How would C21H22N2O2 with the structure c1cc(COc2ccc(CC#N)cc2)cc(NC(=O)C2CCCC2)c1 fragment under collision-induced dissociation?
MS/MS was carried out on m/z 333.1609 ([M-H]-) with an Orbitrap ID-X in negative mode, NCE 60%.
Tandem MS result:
strong (>30%): 132.0449 [C8H6NO-]
medium (5-30%): 210.0911 [C14H12NO-] 192.0810 [C14H10N-] 131.0373 [C8H5NO-] 113.0608
